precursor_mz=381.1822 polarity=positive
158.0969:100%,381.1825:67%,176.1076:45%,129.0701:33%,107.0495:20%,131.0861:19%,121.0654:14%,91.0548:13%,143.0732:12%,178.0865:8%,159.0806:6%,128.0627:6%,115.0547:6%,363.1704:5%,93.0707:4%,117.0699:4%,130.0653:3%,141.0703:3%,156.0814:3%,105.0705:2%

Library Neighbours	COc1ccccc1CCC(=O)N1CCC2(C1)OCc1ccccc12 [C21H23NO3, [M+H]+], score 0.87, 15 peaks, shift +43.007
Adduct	[M+H]+
Candidate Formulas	C21H29ClO4 (-1.4 ppm), C22H30ClFS (+2.2 ppm), C22H24N2O4 (+3.5 ppm), C11H24N8O7 (-4.9 ppm), C16H29ClN2O6 (+9.2 ppm); 85 CHNOPSFCl formulas within 10 ppm
Formula	C22H24N2O4
Precursor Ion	C22H25N2O4+
Fragments	176.1076 C11H14NO+, 158.0969 C11H12N+, 129.0701 C10H9+
Smiles	CNC(=O)COc1cccc(CC(=O)N2CCC3(C2)OCc2ccccc23)c1
Instrument	Bruker timsTOF Pro 2
Collision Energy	stepped 20/40/60 eV
Ccs	195.2
